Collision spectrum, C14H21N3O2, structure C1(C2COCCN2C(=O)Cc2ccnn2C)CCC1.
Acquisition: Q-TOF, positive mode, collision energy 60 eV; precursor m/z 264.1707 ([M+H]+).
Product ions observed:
strong (>30%): 95.061 [C5H7N2+]
medium (5-30%): 68.051 [C4H6N+] 70.030 [C3H4NO+] 79.055 [C6H7+] 123.056 [C6H7N2O+]
weak (<5%): 77.039 [C6H5+] 78.035 [C5H4N+] 81.071 [C6H9+]
CCS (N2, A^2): 166.9
